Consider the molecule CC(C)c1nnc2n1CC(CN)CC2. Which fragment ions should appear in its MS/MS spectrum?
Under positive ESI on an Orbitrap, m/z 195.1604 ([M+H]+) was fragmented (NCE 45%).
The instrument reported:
166.1338:100 195.1603:71 178.1339:28 70.0649:17 138.1024:11 68.0493:10 125.0945:9
